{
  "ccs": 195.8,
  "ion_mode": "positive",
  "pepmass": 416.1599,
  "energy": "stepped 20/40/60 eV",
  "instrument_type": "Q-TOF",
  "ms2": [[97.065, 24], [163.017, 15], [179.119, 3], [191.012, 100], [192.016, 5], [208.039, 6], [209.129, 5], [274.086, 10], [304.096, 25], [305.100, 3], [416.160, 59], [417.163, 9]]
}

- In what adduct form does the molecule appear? [M+H]+
- Possible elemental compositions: C19H21F4N3O3 (+1.7 ppm), C13H26ClF4N3O5 (+7.0 ppm), C16H32Cl2N3O3P (-7.7 ppm); 146 CHNOPSFCl formulas within 10 ppm
- Provide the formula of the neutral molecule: C19H21F4N3O3
- Main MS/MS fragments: 97.065 C6H9O+
- Substructures: amide; benzene ring; trifluoromethyl; aryl fluoride
- Give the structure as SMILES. CC(C)c1noc(C(NC(=O)c2cc(C(F)(F)F)ccc2F)C2CCOCC2)n1
